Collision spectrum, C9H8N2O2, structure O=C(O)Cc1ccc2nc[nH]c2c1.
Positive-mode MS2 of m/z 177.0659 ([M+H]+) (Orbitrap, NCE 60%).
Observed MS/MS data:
| m/z | rel. int. |
|---|---|
| 95.0489 | 22 |
| 104.0491 | 91 |
| 105.0570 | 60 |
| 131.0601 | 999 |
| 132.0678 | 756 |
| 159.0550 | 24 |
